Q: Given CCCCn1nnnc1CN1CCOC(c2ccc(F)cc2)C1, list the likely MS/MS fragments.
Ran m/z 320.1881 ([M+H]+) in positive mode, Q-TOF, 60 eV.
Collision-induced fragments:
high [>30%]: m/z 103.0548 / 109.0455 [C7H6F+] / 135.0541
mid [5-30%]: m/z 115.0549 / 122.0530 [C8H7F+] / 123.0610 [C8H8F+] / 127.0547 [C10H7+] / 136.0567 [C8H7FN+] / 146.0535 [C10H7F+] / 148.0566 [C9H7FN+] / 149.0632 [C9H8FN+] / 164.0876 [C10H11FN+]
CCS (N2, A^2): 182.0
